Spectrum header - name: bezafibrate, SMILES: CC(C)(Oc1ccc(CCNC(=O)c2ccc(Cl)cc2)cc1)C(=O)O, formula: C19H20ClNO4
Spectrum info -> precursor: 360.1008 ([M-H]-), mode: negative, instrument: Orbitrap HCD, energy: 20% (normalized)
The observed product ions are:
274.063 <100.0> "C15H13ClNO2-" / 85.029 <22.5> "C4H5O2-" / 296.109 <5.0> / 360.101 <3.6> "C19H19ClNO4-"
